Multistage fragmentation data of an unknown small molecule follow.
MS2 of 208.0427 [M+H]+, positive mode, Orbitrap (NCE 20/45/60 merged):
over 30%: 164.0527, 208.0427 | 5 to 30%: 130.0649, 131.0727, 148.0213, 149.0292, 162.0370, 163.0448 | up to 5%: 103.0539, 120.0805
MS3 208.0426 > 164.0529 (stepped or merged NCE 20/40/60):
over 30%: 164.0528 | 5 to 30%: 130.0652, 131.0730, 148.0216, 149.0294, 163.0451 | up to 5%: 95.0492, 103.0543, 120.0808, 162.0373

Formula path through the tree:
C10H10NO2S+ -(CO2)-> C9H10NS+
formula	C10H9NO2S
smiles	Cc1ccnc2sc(C(=O)O)c(C)c12
